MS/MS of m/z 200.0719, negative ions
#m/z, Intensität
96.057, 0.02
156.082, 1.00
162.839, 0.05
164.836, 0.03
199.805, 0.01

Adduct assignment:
[M-H]-
Candidate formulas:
C4H13ClFN5O (-0.4 ppm), C12H11NO2 (+1.0 ppm), C5H11N7S (-2.4 ppm), C7H14F3NS (-3.6 ppm), C9H12FNO3 (-4.7 ppm)
Determine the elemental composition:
C12H11NO2
Annotated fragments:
156.082 C11H10N-
What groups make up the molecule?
carboxylic acid; benzene ring; pyridine
Putative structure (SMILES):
Cc1ccc2cc(C(=O)O)c(C)nc2c1
Best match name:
2,7-Dimethylquinoline-3-carboxylic acid
Which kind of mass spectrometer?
Orbitrap ID-X
CE:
30% (normalized)
